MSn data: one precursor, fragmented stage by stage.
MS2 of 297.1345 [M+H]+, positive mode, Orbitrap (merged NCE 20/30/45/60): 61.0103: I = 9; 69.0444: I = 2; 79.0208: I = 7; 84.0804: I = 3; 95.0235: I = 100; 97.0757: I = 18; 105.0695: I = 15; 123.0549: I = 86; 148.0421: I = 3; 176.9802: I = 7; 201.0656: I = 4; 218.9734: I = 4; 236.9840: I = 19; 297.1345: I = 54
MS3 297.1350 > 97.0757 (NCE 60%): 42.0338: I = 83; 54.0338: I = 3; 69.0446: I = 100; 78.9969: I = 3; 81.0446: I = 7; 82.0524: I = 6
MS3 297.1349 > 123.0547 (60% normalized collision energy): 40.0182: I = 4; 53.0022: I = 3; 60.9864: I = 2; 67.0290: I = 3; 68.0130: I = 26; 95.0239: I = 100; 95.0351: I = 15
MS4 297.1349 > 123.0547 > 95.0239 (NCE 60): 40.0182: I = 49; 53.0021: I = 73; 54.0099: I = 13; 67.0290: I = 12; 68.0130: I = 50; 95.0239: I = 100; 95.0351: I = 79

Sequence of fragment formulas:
C16H17N4O2+ -(C11H8N2O2)-> C5H9N2+
C16H17N4O2+ -(C10H10N2O)-> C6H7N2O+ -(C2H4)-> C4H3N2O+
Proposed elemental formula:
C16H16N4O2
Connectivity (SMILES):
CCn1cc(C(=O)Nc2cc(-c3ncco3)ccc2C)cn1
What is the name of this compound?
1-ethyl-N-[2-methyl-5-(1,3-oxazol-2-yl)phenyl]-1H-pyrazole-4-carboxamide
